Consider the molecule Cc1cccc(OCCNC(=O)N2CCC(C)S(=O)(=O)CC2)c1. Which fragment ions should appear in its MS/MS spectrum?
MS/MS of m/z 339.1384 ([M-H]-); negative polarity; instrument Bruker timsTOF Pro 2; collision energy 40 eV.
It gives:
63.963 / 83 (O2S-); 98.098 / 2 (C6H12N-); 107.050 / 35 (C7H7O-); 162.059 / 100 (C6H12NO2S-)
